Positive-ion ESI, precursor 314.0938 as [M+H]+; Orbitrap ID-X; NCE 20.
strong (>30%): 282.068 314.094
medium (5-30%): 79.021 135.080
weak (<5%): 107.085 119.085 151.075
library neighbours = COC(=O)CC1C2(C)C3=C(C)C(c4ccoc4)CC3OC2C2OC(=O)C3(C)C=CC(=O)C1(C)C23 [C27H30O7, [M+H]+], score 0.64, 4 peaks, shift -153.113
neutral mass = 313.0863
candidate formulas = C16H12FN3O3 (+0.8 ppm), C13H13F2N3O4 (-2.8 ppm), C11H16ClN7S (-3.6 ppm), C19H11N3O2 (+4.5 ppm), C11H12F5N3O2 (+5.0 ppm); 27 CHNOPSFCl formulas within 5 ppm
formula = C16H12FN3O3
fragments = 282.068 C15H9FN3O2+
neutral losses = CH4O (methanol) to 282.068
class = Benzophenones
smiles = COC(=O)Nc1nc2ccc(C(=O)c3ccc(F)cc3)cc2[nH]1
name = Flubendazole
